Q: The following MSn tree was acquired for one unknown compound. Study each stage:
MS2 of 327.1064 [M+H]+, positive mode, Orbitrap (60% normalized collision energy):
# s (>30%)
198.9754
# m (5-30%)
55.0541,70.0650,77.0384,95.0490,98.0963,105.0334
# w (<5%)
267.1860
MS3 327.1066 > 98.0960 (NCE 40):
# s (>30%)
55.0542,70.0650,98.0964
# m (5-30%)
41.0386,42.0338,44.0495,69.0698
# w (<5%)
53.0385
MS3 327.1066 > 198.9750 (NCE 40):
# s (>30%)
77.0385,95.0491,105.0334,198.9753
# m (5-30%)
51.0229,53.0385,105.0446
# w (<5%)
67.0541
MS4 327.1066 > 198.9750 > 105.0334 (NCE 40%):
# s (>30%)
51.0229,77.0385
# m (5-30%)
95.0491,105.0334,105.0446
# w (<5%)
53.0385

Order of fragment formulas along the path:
C15H24BrN2O+ -(C9H12BrNO)-> C6H12N+
C15H24BrN2O+ -(C7H16N2)-> C8H8BrO+ -(CH3Br)-> C7H5O+
FORMULA: C15H23BrN2O
SMILES: COc1ccc(CN(C)C2CCN(C)CC2)cc1Br
NAME: N-(3-bromo-4-methoxybenzyl)-N,1-dimethyl-4-piperidinamine
